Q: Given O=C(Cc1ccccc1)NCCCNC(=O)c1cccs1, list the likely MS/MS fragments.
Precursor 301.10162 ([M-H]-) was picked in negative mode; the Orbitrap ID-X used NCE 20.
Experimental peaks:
	[183.05873]=1.000 (C8H11N2OS-)
	[301.10037]=0.521 (C16H17N2O2S-)
	[217.09711]=0.518 (C12H13N2O2-)
	[41.99798]=0.505 (CNO-)
	[82.99551]=0.106 (C4H3S-)
	[209.03796]=0.066 (C9H9N2O2S-)
	[117.03384]=0.054 (C8H5O-)
